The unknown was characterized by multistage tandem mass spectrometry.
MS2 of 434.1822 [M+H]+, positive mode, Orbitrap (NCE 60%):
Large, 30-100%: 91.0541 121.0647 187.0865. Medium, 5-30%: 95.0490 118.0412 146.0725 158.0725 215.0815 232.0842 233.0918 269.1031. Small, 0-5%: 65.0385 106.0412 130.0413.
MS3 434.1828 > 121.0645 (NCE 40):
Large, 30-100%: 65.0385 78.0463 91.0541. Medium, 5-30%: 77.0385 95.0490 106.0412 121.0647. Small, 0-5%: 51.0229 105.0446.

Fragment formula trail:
C23H24N5O4+ -(C15H15N5O3)-> C8H9O+
1. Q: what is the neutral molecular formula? C23H23N5O4
2. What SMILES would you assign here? CCOc1ccc(-c2cc3c(=O)n(CC(=O)NCc4cccc(OC)c4)ncn3n2)cc1
